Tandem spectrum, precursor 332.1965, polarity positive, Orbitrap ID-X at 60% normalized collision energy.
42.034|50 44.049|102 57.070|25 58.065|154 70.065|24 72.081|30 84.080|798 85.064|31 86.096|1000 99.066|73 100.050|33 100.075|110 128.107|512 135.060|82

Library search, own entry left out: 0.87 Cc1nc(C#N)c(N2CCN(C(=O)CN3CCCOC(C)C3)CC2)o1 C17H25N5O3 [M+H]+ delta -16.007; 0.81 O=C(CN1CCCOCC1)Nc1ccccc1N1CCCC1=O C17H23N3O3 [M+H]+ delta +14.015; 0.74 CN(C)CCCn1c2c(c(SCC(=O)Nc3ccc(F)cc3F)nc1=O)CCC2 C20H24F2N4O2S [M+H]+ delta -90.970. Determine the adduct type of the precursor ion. [M+H]+. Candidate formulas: C18H25N3O3 (-1.1 ppm), C13H26ClN7O (+1.5 ppm), C10H27ClFN7O2 (-2.0 ppm), C15H26FN3O4 (-4.6 ppm); 14 CHNOPSFCl formulas within 5 ppm. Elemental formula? C18H25N3O3. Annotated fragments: 128.107 C7H14NO+; 100.075 C5H10NO+; 86.096 C5H12N+; 85.064 C5H9O+; 84.080 C5H10N+; 58.065 C3H8N+; 44.049 C2H6N+; 42.034 C2H4N+. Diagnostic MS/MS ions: 70.065 = pyrrolinium (proline/pyrrolidine immonium); 57.070 = butyl cation. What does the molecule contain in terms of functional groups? amide, lactam, tertiary amine, benzene ring. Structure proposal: c1(N2CCCC2=O)ccccc1NC(=O)CN1CCCOC(C)C1.
